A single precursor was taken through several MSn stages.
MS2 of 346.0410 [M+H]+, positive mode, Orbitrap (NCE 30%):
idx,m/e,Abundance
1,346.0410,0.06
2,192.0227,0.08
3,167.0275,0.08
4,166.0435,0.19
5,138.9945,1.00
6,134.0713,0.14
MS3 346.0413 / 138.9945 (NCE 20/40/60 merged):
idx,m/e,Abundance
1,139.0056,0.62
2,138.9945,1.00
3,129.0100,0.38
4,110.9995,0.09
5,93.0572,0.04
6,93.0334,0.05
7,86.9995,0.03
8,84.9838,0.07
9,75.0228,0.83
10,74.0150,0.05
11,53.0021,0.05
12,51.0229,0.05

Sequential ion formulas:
C16H13ClN3O2S+, minus C9H9N3OS gives C7H4ClO+
Formula	C16H12ClN3O2S
Smiles	Cc1ccn2c(=O)nc(SCC(=O)c3ccc(Cl)cc3)nc2c1
